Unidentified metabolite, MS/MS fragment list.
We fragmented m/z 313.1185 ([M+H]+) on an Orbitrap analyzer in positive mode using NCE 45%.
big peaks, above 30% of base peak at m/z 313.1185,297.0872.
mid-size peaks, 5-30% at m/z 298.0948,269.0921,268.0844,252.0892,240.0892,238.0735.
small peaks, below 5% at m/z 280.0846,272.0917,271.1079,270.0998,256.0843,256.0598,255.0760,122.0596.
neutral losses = CH3 (a methyl radical) to 298.0948
formula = C17H16N2O4
smiles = COc1ccc(-c2nc3ccc(NC(C)=O)cc3o2)cc1OC
